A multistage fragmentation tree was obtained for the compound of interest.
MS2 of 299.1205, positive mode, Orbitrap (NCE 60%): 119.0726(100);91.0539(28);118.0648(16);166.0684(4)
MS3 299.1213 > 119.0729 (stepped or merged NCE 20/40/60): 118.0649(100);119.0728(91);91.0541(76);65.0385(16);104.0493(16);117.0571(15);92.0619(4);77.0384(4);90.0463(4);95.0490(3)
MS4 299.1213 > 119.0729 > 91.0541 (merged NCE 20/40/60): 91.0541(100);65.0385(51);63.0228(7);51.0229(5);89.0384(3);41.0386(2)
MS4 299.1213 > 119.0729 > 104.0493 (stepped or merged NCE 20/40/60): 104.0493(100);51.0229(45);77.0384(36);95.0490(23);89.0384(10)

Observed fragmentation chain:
C17H19N2OS+ -(C9H10NOS)-> C8H9N+ -(CH2N)-> C7H7+
C17H19N2OS+ -(C9H10NOS)-> C8H9N+ -(CH3)-> C7H6N+
What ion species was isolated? [M+H-H2O]+. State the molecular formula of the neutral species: C17H20N2O2S. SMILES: CSc1ccc(C(O)CNC(=O)NCc2ccccc2)cc1.
